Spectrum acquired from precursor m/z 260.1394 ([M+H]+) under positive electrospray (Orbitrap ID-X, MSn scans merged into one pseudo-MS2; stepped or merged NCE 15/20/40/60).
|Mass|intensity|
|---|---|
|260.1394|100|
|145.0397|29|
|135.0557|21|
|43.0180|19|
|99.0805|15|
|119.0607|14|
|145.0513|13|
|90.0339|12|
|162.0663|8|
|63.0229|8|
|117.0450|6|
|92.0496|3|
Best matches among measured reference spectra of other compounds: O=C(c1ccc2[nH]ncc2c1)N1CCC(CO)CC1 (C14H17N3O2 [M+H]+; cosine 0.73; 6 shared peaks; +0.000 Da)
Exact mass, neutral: 259.1321
Possible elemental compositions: C14H17N3O2 (+0.2 ppm), C11H21ClF3N (+2.6 ppm), C9H18ClN7 (+3.5 ppm); 7 CHNOPSFCl formulas within 5 ppm
MolecularFormula: C14H17N3O2
For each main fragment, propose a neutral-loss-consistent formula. 162.0663 C8H8N3O+; 145.0397 C8H5N2O+; 119.0607 C7H7N2+; 99.0805 C6H11O+; 43.0180 C2H3O+
How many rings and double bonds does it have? 8
Detected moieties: amide; benzene ring; pyrazole
In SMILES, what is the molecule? CC1OCCC1(C)NC(=O)c1cccc2[nH]ncc12
